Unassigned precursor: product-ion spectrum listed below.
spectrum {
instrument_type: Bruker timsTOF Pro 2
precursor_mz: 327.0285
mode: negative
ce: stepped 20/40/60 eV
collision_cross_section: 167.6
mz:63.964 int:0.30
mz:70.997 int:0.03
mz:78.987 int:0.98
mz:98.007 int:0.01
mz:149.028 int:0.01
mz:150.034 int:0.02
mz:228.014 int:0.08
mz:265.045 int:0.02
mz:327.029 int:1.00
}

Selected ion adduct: [M-H]-. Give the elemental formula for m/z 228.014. C9H7FNO3S-. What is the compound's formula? C13H13FN2O3S2. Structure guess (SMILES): Cc1ncsc1C(=O)Nc1ccc(F)cc1CS(C)(=O)=O. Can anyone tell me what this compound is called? N-[4-fluoro-2-(methanesulfonylmethyl)phenyl]-4-methyl-1,3-thiazole-5-carboxamide.
